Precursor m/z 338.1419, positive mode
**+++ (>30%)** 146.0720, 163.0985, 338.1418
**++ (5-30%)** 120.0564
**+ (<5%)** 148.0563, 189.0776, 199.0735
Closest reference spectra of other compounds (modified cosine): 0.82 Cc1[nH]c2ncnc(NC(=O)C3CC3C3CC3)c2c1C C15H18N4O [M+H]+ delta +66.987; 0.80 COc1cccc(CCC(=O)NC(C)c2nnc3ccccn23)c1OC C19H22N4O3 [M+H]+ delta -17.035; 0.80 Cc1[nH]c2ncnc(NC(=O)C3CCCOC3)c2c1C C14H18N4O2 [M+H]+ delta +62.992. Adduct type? [M+H]+. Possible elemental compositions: C20H20ClN3 (+0.1 ppm), C18H16FN5O (+2.2 ppm), C18H24FNS2 (+3.6 ppm), C12H18F3N5O3 (-4.6 ppm), C14H22ClF2N3O2 (-6.6 ppm); 50 CHNOPSFCl formulas within 10 ppm. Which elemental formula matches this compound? C18H16FN5O. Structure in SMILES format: CC(NC(=O)Cc1c[nH]c2cc(F)ccc12)c1nnc2ccccn12. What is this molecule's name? 2-(6-fluoro-1H-indol-3-yl)-N-(1-{[1,2,4]triazolo[4,3-a]pyridin-3-yl}ethyl)acetamide. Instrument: Bruker timsTOF Pro 2. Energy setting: 20 eV. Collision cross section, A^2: 173.0.
